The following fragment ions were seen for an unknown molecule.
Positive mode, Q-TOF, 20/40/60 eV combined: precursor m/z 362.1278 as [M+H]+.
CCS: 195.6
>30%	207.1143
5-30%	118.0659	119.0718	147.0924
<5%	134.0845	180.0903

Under [M+H]+, neutral M equals 362.1278 - 1.0073 = 361.1205 Da.
formula_candidates=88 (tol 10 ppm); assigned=C18H20ClN3O3; error=+3.3 ppm; rdbe=10
Top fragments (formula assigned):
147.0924 C9H11N2+, loss of C9H10ClNO3
134.0845 C8H10N2+, loss of C10H11ClNO3
118.0659 C8H8N+, loss of C10H13ClN2O3
Which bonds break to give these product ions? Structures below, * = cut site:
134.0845 *Nc1ccc(NC(*)C)cc1
118.0659 *c1ccc(NC(*)C)cc1
The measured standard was N-(2-chlorophenyl)-2-{[4-(2-methoxyacetamido)phenyl]amino}propanamide (C18H20ClN3O3), SMILES COCC(=O)Nc1ccc(NC(C)C(=O)Nc2ccccc2Cl)cc1.
